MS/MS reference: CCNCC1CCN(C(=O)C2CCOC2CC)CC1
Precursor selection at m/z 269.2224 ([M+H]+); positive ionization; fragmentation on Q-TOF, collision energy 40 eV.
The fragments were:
w (<5%): 69.034; 79.055; 124.076; 126.129; 138.128; 169.134 | m (5-30%): 81.070; 96.081 | s (>30%): 98.097
Ion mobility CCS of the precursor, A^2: 160.8
